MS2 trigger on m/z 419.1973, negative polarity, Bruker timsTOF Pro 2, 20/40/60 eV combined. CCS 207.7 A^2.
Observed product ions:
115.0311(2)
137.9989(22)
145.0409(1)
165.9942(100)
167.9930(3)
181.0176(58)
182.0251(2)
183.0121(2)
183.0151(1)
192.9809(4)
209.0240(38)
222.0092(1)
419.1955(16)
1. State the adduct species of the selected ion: [M-H]-
2. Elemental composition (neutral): C20H29ClN6O2
3. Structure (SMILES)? COc1cc(-n2cnnn2)c(Cl)cc1C(=O)NCC(C(C)C)N1CCC(C)CC1
